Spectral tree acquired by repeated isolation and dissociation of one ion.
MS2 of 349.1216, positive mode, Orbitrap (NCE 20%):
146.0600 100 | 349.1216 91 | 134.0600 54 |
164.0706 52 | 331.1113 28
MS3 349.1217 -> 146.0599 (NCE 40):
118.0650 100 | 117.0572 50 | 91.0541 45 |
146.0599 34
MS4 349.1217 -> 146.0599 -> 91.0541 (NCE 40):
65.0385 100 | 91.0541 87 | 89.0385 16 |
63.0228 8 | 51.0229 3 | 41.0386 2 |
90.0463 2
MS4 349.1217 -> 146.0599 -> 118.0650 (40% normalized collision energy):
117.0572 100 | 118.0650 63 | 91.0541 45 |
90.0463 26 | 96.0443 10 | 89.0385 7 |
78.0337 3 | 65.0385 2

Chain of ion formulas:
C17H21N2O4S+ -(C8H13NO3S)-> C9H8NO+ -(C2HNO)-> C7H7+
C17H21N2O4S+ -(C8H13NO3S)-> C9H8NO+ -(CO)-> C8H8N+
Q: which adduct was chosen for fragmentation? [M+H]+. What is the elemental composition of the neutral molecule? C17H20N2O4S. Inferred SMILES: N(CC(Cc1ccccn1)C(=O)O)S(=O)(=O)c1cc(C)ccc1C.
